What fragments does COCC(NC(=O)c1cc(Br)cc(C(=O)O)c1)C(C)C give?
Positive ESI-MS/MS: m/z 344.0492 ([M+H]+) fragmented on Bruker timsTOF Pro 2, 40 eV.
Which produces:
#m/z, intensité
226.935, 100
198.940, 23
142.949, 8
312.024, 5
243.963, 4
